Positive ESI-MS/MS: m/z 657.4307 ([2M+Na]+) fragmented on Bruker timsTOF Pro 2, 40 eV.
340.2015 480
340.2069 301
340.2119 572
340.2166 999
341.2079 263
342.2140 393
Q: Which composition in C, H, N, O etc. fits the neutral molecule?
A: C17H27N5O
